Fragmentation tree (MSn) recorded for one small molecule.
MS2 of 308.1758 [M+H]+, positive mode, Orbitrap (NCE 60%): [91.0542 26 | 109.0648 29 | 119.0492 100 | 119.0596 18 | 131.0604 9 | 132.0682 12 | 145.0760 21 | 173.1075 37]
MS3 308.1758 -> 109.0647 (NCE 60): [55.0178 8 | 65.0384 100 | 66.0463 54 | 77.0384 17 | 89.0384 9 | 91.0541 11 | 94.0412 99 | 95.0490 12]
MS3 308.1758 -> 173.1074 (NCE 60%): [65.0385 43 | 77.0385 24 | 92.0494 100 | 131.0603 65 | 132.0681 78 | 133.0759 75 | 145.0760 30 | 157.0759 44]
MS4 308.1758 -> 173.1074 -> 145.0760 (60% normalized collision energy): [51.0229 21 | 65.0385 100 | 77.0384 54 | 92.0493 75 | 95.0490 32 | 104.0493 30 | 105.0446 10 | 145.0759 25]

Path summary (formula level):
C19H22N3O+ -(C8H9NO)-> C11H13N2+ -(C2H4)-> C9H9N2+
FORMULA	C19H21N3O
SMILES	c1(C)cccc(C(=O)NCc2nc3ccccc3n2CCC)c1
